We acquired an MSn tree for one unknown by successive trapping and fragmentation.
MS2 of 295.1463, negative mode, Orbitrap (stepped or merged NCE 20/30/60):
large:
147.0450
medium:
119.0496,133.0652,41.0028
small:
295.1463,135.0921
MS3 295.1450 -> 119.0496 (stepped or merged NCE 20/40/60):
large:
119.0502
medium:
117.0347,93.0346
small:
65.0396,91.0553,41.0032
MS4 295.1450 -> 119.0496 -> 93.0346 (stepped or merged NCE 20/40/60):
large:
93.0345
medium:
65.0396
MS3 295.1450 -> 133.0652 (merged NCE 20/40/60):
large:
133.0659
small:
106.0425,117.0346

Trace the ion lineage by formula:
C18H19N2O2- -(C10H12N2O)-> C8H7O- -(C2H2)-> C6H5O-
C18H19N2O2- -(C9H10N2O)-> C9H9O-
1. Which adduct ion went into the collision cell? [M-H]-
2. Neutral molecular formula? C18H20N2O2
3. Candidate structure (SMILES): N(C)Cc1cccc(NC(=O)C2COc3ccccc3C2)c1
